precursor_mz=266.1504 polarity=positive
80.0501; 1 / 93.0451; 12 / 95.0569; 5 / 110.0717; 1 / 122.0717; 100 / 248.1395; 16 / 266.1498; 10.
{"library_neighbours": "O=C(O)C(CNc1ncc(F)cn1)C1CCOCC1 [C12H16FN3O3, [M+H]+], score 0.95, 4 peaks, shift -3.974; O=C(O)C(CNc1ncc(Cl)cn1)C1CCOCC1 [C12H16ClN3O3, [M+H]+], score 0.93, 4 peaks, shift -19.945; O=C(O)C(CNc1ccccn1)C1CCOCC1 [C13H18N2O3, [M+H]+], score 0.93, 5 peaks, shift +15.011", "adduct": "[M+H]+", "formula": "C13H19N3O3", "fragments": "248.1395 C13H18N3O2+, 122.0717 C6H8N3+, 93.0451 C5H5N2+", "neutral_losses": "H2O (water) to 248.1395", "smiles": "Cc1cnc(NCC(C(=O)O)C2CCOCC2)nc1", "instrument": "Bruker timsTOF Pro 2", "collision_energy": "20/40/60 eV combined", "ccs": "162.3"}
